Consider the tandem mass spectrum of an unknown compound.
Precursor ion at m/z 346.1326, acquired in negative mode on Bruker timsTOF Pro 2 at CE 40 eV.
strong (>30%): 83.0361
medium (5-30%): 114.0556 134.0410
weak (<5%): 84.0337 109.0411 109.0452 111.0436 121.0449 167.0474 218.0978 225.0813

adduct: [M-H]-
formula: C16H18FN5O3
smiles: Cc1nnnn1C(Cc1ccc(F)cc1)C(=O)N1CCC(C(=O)O)C1
